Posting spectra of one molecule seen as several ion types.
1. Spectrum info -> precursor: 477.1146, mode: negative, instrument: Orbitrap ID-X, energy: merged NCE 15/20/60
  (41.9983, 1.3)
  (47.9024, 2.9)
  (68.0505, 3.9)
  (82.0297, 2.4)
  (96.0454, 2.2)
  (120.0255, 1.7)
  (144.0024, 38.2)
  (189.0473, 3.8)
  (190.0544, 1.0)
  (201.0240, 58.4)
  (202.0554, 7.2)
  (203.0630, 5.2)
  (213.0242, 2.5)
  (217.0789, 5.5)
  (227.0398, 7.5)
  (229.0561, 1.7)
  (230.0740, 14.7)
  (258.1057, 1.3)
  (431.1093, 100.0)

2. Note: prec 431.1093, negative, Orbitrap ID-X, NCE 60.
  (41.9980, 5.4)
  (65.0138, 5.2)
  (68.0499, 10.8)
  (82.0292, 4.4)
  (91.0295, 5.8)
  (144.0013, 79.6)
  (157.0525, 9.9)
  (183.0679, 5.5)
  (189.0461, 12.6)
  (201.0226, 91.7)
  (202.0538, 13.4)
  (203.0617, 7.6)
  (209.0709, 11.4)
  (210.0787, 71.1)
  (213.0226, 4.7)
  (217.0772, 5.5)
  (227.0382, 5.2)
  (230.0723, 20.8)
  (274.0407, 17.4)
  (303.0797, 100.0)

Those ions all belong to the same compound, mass 432.1164 from 477.1146 as [M+HCOO]-, 432.1166 from 431.1093 as [M-H]-.
Formula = C21H19ClF2N4O2
Fragments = from the [M+HCOO]- precursor, 431.1093 C21H18ClF2N4O2-; 227.0398 C10H9ClFN2O-; 201.0240 C8H7ClFN2O-; 144.0024 C6H4ClFN-; 68.0505 C4H6N-
Smiles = O=C(CN1CCC2(CC1)N=C(c1cccc(F)c1)C(=O)N2)Nc1ccc(F)c(Cl)c1
